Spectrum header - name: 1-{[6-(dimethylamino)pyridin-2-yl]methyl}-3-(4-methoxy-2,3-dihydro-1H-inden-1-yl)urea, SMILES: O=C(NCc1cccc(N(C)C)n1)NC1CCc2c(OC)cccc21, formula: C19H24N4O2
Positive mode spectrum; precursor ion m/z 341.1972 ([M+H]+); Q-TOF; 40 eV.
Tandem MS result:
- [135.092:100] C8H11N2+
- [147.081:57] C10H11O+
- [152.119:24] C8H14N3+
- [106.066:18] C7H8N+
- [178.098:16] C9H12N3O+
- [91.055:14] C7H7+
- [94.066:10] C6H8N+
- [117.070:5] C9H9+
- [115.055:3] C9H7+
- [132.057:3] C7H6N3+
- [119.086:3] C9H11+
- [120.069:3] C7H8N2+
